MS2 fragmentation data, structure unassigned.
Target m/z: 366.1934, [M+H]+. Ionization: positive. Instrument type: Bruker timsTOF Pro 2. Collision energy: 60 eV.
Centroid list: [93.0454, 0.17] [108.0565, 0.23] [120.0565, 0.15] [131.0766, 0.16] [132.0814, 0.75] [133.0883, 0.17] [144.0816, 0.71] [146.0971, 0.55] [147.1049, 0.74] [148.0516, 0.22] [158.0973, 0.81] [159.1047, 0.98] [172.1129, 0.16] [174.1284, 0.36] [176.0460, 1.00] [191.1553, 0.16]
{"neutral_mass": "365.1852", "precursor_ion": "C20H24N5O2+", "fragments": "176.0460 C8H6N3O2+, 174.1284 C12H16N+, 159.1047 C11H13N+, 158.0973 C11H12N+, 147.1049 C10H13N+, 146.0971 C10H12N+, 144.0816 C10H10N+, 132.0814 C9H10N+", "formula": "C20H23N5O2", "smiles": "CN(C)c1cccc(C2CCCN2C(=O)c2cnc3c(cnn3C)c2O)c1"}
